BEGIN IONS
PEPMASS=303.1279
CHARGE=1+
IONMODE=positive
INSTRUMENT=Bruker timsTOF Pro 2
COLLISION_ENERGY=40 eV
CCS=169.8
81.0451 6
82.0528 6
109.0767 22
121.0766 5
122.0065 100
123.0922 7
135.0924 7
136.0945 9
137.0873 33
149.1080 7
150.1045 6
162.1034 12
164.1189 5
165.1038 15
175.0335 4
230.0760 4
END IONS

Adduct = [M+H]+
Precursor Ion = C15H19N4OS+
Formula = C15H18N4OS
Rdbe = 9
Groups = secondary amine, nitrile, thiophene, imidazole
Smiles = CCn1ccnc1C1OCCC1NCc1cc(C#N)cs1
Name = 5-({[(2S,3S)-2-(1-ethyl-1H-imidazol-2-yl)oxolan-3-yl]amino}methyl)thiophene-3-carbonitrile
